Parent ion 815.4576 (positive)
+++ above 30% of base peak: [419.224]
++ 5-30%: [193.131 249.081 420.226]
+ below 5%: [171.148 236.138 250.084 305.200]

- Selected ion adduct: [2M+Na]+
- What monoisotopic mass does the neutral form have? 396.2337
- Assigned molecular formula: C20H30F2N4O2
- Which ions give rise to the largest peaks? 249.081 C11H12F2N2NaO+; 193.131 C9H18N2NaO+
- Proposed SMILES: C1CN(C2CCOCC2)CCN1C(=O)NCC(c1c(F)cccc1F)N(C)C
- MS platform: Bruker timsTOF Pro 2
- Collision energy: 60 eV
- Collision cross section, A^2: 284.8
